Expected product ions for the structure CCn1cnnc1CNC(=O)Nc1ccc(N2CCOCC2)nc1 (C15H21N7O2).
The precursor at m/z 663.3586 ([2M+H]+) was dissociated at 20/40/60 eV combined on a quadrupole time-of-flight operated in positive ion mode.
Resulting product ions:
intense: 127.098 206.093 332.183 | faint: 98.071 110.073 153.077 162.065 180.112
Ion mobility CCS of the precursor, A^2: 249.1
